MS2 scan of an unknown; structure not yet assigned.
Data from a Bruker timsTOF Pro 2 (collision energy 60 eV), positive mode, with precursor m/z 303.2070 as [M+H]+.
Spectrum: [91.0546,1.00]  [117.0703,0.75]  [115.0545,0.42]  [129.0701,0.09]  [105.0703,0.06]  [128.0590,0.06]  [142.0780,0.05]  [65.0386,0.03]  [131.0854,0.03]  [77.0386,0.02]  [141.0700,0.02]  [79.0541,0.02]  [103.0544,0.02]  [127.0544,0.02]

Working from [M+H]+: M = 303.2070 - 1.0073 = 302.1997 Da.
Formula: C18H26N2O2, +1.0 ppm, RDBE 7 (one of 11 candidates at 10 ppm).
Annotated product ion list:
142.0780 C11H10+, loss of C7H17N2O2
129.0701 C10H9+, loss of C8H18N2O2
128.0590 C5H8N2O2+, loss of C13H19
117.0703 C9H9+, loss of C9H18N2O2
115.0545 C9H7+, loss of C9H20N2O2
105.0703 C8H9+, loss of C10H18N2O2
91.0546 C7H7+, loss of C11H20N2O2; benzyl/tropylium
65.0386 C5H5+, loss of C13H22N2O2
Identified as 3-methyl-N-[(oxolan-2-yl)methyl]-4-phenylpiperidine-1-carboxamide (C18H26N2O2); SMILES: O=C(NCC1CCCO1)N1CCC(c2ccccc2)C(C)C1
Stereo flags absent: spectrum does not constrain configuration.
